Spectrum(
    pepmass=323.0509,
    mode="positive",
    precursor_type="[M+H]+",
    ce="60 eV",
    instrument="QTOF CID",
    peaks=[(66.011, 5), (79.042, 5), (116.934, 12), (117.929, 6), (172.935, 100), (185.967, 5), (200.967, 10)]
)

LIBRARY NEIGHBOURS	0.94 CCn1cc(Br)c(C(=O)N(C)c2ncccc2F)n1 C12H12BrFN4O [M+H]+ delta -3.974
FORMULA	C13H15BrN4O
GROUPS	amide; pyridine; pyrazole; aryl bromide
SMILES	CCn1cc(Br)c(C(=O)N(C)c2cccc(C)n2)n1
